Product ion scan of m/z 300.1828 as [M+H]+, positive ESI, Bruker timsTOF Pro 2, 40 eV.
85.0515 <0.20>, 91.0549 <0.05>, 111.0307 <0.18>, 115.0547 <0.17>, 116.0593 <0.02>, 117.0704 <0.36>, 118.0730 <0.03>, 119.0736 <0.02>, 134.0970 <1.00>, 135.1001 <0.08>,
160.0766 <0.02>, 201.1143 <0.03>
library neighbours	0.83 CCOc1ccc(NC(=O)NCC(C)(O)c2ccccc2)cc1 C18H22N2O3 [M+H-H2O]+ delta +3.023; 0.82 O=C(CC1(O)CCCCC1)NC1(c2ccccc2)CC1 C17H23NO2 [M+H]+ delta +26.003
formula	C16H21N5O
fragments	134.0970 C9H12N+; 117.0704 C9H9+; 115.0547 C9H7+; 111.0307 C3H3N4O+; 91.0549 C7H7+; 85.0515 C2H5N4+
groups	urea; benzene ring
smiles	CC(C)(C)n1cnc(NC(=O)NC2(c3ccccc3)CC2)n1
name	1-(1-tert-butyl-1H-1,2,4-triazol-3-yl)-3-(1-phenylcyclopropyl)urea
